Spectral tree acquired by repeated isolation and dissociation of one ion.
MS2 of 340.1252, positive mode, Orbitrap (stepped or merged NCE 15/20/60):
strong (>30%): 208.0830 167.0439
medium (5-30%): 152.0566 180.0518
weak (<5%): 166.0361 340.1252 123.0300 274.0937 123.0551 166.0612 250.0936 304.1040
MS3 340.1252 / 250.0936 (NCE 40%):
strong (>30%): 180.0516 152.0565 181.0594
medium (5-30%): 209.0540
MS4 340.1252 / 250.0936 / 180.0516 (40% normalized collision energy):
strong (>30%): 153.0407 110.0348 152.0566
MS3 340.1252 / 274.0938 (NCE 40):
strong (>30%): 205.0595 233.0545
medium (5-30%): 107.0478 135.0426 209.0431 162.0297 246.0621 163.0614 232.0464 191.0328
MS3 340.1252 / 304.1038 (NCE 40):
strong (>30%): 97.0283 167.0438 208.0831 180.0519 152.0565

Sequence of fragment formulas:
C13H18N5O6+, minus C3H6O3 gives C10H12N5O3+, minus C4H6O gives C6H6N5O2+
C13H18N5O6+, minus CH6O3 gives C12H12N5O3+
C13H18N5O6+, minus H4O2 gives C13H14N5O4+
Fragmented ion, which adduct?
[M+H]+
What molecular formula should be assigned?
C13H17N5O6
Compound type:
Nucleosides, nucleotides, and analogues > Purine nucleosides
Deduced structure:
C=CCn1c(=O)n(C2OC(CO)C(O)C2O)c2[nH]c(N)nc(=O)c21
